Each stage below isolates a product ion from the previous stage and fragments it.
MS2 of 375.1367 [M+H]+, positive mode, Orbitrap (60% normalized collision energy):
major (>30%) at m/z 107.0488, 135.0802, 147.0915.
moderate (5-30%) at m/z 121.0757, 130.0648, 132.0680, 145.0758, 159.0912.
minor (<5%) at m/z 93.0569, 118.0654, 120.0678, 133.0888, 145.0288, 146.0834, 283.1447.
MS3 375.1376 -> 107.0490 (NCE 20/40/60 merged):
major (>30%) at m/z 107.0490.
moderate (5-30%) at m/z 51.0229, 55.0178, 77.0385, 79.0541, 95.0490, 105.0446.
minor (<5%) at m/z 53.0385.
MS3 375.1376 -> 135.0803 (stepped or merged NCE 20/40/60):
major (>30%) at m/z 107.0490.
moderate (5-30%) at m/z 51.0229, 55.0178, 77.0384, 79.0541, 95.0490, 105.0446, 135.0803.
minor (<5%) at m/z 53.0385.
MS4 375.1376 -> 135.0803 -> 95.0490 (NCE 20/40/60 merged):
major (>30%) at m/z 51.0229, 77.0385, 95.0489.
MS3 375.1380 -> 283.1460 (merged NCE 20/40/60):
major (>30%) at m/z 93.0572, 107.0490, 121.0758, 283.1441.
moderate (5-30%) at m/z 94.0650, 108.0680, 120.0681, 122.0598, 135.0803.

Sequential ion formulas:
C19H23N2O4S+ -(C12H16N2O3S)-> C7H7O+
C19H23N2O4S+ -(C10H12N2O3S)-> C9H11O+ -(C3H4)-> C6H7O+
- Molecular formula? C19H22N2O4S
- Give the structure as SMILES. CCOc1ccc(CC(=O)Nc2ccc(N3CCCS3(=O)=O)cc2)cc1
